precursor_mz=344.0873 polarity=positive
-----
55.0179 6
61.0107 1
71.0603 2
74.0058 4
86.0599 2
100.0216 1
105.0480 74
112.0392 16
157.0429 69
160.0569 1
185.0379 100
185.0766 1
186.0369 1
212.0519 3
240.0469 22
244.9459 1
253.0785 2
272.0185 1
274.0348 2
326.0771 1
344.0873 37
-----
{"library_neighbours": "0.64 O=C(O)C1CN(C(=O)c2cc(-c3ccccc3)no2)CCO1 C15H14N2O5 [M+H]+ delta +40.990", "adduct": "[M+H]+", "candidate_formulas": "C14H15F2N3O3S (-0.6 ppm), C25H10FN (+0.9 ppm), C12H17F3NO5P (+1.1 ppm), C12H9F4N7O (-1.3 ppm), C17H17N3OS2 (-3.7 ppm); 45 CHNOPSFCl formulas within 5 ppm", "formula": "C14H15F2N3O3S", "precursor_ion": "C14H16F2N3O3S+", "fragments": "240.0469 C11H8F2NO3+, 185.0379 C7H9N2O2S+, 157.0429 C6H9N2OS+, 112.0392 C5H6NO2+, 105.0480 C3H9N2S+, 74.0058 C2H4NS+, 55.0179 C3H3O+", "smiles": "CN=C1SC(CC(=O)Nc2ccc(OC(F)F)cc2)C(=O)N1C", "instrument": "Orbitrap ID-X", "collision_energy": "30% (normalized)"}
